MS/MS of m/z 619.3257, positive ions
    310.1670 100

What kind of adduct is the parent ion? [2M+H]+. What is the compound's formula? C17H19N5O. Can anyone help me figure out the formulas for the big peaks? 310.1670 C17H20N5O+. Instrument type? Bruker timsTOF Pro 2. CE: 20 eV. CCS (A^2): 243.4.
